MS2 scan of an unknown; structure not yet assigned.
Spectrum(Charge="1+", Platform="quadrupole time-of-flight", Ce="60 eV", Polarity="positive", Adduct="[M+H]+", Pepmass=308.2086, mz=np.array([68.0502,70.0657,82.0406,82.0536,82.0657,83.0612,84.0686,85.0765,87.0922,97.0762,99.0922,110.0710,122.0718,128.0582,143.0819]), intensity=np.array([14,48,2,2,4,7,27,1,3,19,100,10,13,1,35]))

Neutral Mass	307.2008
Fragments	143.0819 C6H11N2O2+; 99.0922 C5H11N2+; 70.0657 C4H8N+
Formula	C15H25N5O2
Smiles	CC(C)COC(=O)N1CCN(Cc2nc(C3CC3)n[nH]2)CC1
